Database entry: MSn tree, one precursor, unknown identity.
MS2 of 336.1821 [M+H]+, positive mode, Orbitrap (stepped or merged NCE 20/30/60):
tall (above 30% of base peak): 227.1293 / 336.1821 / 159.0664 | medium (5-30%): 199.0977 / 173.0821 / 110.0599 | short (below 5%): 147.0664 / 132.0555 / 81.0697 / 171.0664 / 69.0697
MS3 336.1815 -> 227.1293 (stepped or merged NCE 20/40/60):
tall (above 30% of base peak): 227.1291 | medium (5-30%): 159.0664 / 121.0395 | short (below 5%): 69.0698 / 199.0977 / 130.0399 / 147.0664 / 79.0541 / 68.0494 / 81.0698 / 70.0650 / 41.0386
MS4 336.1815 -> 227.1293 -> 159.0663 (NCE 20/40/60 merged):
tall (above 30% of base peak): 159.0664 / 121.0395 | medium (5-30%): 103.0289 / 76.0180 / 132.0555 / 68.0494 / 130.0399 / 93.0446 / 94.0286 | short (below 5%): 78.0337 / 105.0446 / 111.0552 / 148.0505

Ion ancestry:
C19H22N5O+ -(C6H7NO)-> C13H15N4+ -(C5H8)-> C8H7N4+
So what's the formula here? C19H21N5O. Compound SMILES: Cc1cc(OCC2CCN(c3ncnc4ncccc34)CC2)ccn1.
